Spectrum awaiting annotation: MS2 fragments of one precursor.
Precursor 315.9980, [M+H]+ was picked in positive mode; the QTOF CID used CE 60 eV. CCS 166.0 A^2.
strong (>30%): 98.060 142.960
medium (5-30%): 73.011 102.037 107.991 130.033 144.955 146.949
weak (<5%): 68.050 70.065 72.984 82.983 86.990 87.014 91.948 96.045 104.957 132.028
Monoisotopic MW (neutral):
314.9903
Ion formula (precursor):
C11H11ClN3O2S2+
For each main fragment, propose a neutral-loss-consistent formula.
130.033 C5H8NOS+, 102.037 C4H8NS+, 98.060 C5H8NO+, 86.990 C3H3OS+, 73.011 C3H5S+
What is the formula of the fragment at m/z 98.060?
C5H8NO+
The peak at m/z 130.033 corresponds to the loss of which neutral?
C6H3ClN2OS
Do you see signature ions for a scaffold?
70.065 = pyrrolinium (proline/pyrrolidine immonium)
What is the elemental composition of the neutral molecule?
C11H10ClN3O2S2
Note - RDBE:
8
List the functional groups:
lactam; thioether; thiophene; aryl chloride
Translate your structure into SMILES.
CN1CCC(Sc2nnc(-c3ccc(Cl)s3)o2)C1=O
